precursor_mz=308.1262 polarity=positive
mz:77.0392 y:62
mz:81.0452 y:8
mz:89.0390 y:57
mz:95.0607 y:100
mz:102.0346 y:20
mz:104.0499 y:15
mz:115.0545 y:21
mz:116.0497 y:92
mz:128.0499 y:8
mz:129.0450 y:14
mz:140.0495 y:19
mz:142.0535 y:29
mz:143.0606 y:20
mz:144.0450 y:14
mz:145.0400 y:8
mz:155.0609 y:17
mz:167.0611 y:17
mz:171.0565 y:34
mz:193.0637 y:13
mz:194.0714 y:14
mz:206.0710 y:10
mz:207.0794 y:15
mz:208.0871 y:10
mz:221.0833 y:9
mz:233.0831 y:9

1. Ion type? [M+H]+
2. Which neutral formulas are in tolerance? C15H13N7O (+2.5 ppm), C7H14F5N7O (+3.0 ppm), C11H21ClF3NO3 (+8.8 ppm), C10H21F3NO4P (+9.4 ppm), C13H23Cl2N3O (-9.4 ppm); 40 CHNOPSFCl formulas within 10 ppm
3. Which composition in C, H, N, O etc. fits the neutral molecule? C15H13N7O
4. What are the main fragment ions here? 95.0607 C5H7N2+, 81.0452 C4H5N2+, 77.0392 C6H5+
5. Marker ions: 77.0392 = phenyl
6. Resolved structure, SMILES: Cn1ccnc1Cn1nnc2c(cnn2-c2ccccc2)c1=O
7. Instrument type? Bruker timsTOF Pro 2
8. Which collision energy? 60 eV
9. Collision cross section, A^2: 234.1
